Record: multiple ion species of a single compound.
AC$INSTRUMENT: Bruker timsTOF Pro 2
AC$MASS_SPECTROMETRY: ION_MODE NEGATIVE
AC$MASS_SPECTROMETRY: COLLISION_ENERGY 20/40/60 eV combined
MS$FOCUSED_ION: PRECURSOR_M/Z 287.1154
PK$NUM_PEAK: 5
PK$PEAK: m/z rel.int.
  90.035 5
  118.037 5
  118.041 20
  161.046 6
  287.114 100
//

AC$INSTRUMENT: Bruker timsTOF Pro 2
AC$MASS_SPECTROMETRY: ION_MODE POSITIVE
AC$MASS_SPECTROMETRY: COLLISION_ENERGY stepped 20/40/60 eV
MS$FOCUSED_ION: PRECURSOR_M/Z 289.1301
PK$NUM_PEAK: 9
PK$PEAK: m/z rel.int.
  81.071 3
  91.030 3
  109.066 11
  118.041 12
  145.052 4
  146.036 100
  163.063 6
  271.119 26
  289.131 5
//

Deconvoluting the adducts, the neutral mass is 288.1227 from 287.1154 as [M-H]-; 288.1228 from 289.1301 as [M+H]+.
Formula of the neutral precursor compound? C14H16N4O3. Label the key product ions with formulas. from the [M-H]- precursor, 161.046 C7H5N4O-, 118.041 C6H4N3-, 90.035 C6H4N-. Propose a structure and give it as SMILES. c1ccnc2c(C(=O)NC3CCCCC3C(=O)O)cnn12.
